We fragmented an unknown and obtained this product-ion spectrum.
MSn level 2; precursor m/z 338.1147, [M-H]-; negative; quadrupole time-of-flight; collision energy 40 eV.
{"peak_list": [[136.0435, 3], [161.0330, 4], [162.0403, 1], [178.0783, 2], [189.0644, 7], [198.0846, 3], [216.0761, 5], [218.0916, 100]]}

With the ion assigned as [M-H]-, the free molecule has mass 338.1147 + 1.0073 = 339.1220.
Even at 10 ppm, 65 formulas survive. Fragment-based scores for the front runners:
C11H17N9O2S -1.8 ppm, 100%
C10H21N5O6S +2.1 ppm, 100%
C13H20F3N3O2S -2.5 ppm, 100%
C11H14F5N7 -3.3 ppm, 100%
Candidates C13H20F3N3O2S and C11H14F5N7 explain the spectrum equally; C13H20F3N3O2S is correct (-2.5 ppm, RDBE 4).
Explaining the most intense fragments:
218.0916 C9H11F3N3-, loss of C4H8O2S
216.0761 C9H9F3N3-, loss of C4H10O2S
189.0644 C8H8F3N2-, loss of C5H11NO2S
161.0330 C6H4F3N2-, loss of C7H15NO2S
136.0435 C4H10NO2S-, loss of C9H9F3N2
Conclusion: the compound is c1(C(F)(F)F)cnc(C2CCN(S(=O)(=O)CC(C)C)CC2)[nH]1, formula C13H20F3N3O2S.
